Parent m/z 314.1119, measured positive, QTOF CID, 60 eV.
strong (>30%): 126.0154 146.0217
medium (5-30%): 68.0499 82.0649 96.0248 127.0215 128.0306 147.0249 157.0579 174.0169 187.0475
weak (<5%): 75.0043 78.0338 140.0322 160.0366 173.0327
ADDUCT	[M+H]+
NEUTRAL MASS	313.1038
PRECURSOR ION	C14H15F3N3O2+
FRAGMENTS	187.0475 C8H6F3N2+; 174.0169 C7H3F3NO+; 173.0327 C7H4F3N2+; 146.0217 C6H3F3N+; 128.0306 C6H4F2N+; 126.0154 C6H2F2N+; 82.0649 C5H8N+; 68.0499 C4H6N+
FORMULA	C14H14F3N3O2
RDBE	8
GROUPS	amide; pyridine; trifluoromethyl
SMILES	Cc1noc(C)c1CN(C)C(=O)c1ccc(C(F)(F)F)nc1
NAME	N-[(3,5-dimethyl-1,2-oxazol-4-yl)methyl]-N-methyl-6-(trifluoromethyl)pyridine-3-carboxamide
